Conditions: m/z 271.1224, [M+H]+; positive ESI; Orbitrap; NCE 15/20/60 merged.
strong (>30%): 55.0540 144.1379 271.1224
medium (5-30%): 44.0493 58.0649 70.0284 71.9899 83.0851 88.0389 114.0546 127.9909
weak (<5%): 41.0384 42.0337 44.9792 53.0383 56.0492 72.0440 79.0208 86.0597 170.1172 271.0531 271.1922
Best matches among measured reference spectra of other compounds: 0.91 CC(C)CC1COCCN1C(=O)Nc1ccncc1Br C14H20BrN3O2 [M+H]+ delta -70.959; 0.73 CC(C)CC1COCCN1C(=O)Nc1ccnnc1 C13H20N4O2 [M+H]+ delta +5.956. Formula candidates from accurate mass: C11H18N4O2S (+0.3 ppm), C19H14N2 (-2.1 ppm), C9H20FN2O4P (+2.4 ppm), C8H16F2N4O4 (+4.3 ppm); 12 CHNOPSFCl formulas within 5 ppm. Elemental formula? C11H18N4O2S. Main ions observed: 144.1379 C8H18NO+; 114.0546 C5H8NO2+; 55.0540 C4H7+. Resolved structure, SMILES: CC(C)CC1COCCN1C(=O)Nc1cnns1. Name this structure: 3-(2-methylpropyl)-N-(1,2,3-thiadiazol-5-yl)morpholine-4-carboxamide.
